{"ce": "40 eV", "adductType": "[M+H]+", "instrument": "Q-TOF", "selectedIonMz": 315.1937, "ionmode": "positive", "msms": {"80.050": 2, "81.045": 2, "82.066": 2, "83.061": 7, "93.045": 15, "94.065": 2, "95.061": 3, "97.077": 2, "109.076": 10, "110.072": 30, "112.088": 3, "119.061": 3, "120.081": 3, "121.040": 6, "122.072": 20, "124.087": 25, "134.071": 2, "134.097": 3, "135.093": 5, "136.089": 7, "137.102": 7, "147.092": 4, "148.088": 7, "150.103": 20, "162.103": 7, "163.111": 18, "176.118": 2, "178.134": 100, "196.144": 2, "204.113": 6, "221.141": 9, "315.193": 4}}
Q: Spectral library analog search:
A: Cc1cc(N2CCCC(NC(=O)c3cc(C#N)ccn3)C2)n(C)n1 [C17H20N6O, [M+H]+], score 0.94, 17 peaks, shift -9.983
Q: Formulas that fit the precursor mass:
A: C16H22N6O (+2.9 ppm), C21H24F2 (+5.8 ppm), C10H27ClN6O3 (+9.9 ppm); 23 CHNOPSFCl formulas within 10 ppm
Q: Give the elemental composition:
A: C16H22N6O
Q: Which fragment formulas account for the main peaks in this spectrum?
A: 221.141 C11H17N4O+, 178.134 C10H16N3+, 150.103 C8H12N3+, 124.087 C6H10N3+, 122.072 C6H8N3+, 110.072 C5H8N3+, 109.076 C6H9N2+, 93.045 C5H5N2+
Q: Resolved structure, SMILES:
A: Cc1cnc(C(=O)NC2CCCN(c3cc(C)nn3C)C2)cn1
